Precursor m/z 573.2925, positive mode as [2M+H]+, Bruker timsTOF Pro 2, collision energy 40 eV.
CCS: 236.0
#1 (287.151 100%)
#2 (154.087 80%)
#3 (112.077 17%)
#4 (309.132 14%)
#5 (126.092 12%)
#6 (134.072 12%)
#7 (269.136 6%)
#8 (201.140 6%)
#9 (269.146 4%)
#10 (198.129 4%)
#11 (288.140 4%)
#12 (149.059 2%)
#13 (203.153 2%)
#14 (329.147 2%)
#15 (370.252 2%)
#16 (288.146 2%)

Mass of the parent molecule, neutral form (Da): 286.1430. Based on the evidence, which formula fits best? C15H18N4O2. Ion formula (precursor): C30H37N8O4+. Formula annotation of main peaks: 287.151 C15H19N4O2+; 154.087 C8H12NO2+; 134.072 C7H8N3+; 126.092 C7H12NO+; 112.077 C6H10NO+. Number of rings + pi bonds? 9. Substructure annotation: amide; benzene ring; piperidine; pyrazole. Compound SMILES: O=C(C)N1CCCC(C(=O)Nc2ccc3c[nH]nc3c2)C1. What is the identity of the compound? 1-acetyl-N-(2H-indazol-6-yl)piperidine-3-carboxamide.
